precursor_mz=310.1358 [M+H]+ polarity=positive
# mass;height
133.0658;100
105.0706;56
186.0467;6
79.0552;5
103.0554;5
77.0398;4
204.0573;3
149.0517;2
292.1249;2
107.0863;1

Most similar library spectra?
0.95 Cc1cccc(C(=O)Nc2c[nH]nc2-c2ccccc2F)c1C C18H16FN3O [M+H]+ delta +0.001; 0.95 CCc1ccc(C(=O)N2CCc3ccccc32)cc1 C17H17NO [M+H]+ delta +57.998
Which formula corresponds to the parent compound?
C18H16FN3O
Write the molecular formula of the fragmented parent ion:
C18H17FN3O+
Key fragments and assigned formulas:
186.0467 C10H5FN3+, 133.0658 C9H9O+
What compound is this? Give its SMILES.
Cc1ccc(C(=O)Nc2c[nH]nc2-c2ccccc2F)c(C)c1
Instrument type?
Bruker timsTOF Pro 2
Collision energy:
40 eV
Collision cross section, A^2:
179.3
